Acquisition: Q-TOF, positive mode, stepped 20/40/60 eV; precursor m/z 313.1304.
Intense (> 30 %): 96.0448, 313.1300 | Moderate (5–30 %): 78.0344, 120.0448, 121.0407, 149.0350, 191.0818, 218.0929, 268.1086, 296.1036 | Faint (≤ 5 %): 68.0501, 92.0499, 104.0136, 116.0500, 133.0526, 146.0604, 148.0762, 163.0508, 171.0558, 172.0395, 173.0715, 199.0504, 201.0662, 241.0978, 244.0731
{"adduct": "[M+H]+", "formula": "C16H16N4O3", "smiles": "c1cncc(OC2CCN(C(=O)c3ccc(C(N)=O)nc3)C2)c1"}
